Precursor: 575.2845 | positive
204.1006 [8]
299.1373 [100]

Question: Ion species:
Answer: [2M+Na]+
Question: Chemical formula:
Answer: C15H20N2O3
Question: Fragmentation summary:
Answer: 299.1373 C15H20N2NaO3+, 204.1006 C10H15NNaO2+
Question: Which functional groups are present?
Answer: amide, pyridine, pyrrolidine
Question: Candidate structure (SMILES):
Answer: CC1CCC(C(=O)N2CCC(Oc3ccccn3)C2)O1
Question: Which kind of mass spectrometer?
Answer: Bruker timsTOF Pro 2
Question: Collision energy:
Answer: 60 eV
Question: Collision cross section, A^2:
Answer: 249.0
